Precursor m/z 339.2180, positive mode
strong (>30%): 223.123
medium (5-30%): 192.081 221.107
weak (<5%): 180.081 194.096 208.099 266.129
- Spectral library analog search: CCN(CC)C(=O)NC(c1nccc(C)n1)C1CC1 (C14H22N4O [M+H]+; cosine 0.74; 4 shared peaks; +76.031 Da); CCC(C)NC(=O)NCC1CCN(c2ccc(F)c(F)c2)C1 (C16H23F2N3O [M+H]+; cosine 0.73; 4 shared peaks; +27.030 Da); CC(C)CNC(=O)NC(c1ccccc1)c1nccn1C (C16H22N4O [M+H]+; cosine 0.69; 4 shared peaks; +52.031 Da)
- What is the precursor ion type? [M+H]+
- Anyone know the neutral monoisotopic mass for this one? 338.2107
- Deduce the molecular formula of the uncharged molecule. C20H26N4O
- What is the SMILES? N(C(=O)N(CC)CC)C1C=C2c3cccc4[nH]cc(c34)CC2N(C)C1
- Identify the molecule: Lisuride
- Instrument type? Orbitrap ID-X
- Which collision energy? NCE 30%
